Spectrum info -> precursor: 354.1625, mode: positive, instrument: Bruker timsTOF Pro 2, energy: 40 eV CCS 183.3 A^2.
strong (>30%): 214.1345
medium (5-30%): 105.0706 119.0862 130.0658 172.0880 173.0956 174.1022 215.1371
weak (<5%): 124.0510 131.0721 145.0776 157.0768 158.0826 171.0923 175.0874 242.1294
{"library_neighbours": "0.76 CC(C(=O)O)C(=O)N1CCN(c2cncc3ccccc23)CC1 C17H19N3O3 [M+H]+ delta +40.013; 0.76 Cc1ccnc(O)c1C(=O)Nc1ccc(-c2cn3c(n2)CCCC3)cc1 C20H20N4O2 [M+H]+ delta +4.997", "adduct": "[M+H]+", "neutral_mass": "353.1540", "formula": "C20H20FN3O2", "smiles": "Cc1cnn(-c2ccccc2)c1NC(=O)C(C)(C)Oc1ccc(F)cc1"}
